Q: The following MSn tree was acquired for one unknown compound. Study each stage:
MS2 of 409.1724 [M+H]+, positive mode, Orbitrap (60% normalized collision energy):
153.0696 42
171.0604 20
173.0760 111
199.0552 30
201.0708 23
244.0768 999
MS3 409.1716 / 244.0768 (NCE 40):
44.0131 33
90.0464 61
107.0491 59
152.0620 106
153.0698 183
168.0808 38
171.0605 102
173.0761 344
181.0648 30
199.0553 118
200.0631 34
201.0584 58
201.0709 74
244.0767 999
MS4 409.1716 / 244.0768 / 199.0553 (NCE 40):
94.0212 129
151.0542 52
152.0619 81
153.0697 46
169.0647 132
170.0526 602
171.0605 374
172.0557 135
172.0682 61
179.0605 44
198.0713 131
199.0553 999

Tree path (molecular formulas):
C24H23F2N2O2+, minus C10H12FN gives C14H11FNO2+, minus CH3NO gives C13H8FO+
Formula	C24H22F2N2O2
Smiles	NC(=O)c1ccc(Oc2ccc(CN3CCCC3c3cccc(F)c3)cc2)c(F)c1
